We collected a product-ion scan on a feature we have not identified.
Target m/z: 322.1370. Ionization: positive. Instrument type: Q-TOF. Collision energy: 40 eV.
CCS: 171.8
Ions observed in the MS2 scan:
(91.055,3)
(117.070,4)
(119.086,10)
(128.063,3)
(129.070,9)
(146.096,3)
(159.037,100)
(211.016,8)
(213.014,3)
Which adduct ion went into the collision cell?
[M+H]+
Theoretical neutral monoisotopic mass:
321.1289
Fragment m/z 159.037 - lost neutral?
C10H13NO
Chemical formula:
C16H17F2N3O2
What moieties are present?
amide, alcohol, benzene ring, pyrazole
Top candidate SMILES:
Cn1nc(C(=O)N2CCc3ccccc3C2CO)cc1C(F)F
What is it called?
{2-[5-(difluoromethyl)-1-methyl-1H-pyrazole-3-carbonyl]-1,2,3,4-tetrahydroisoquinolin-1-yl}methanol
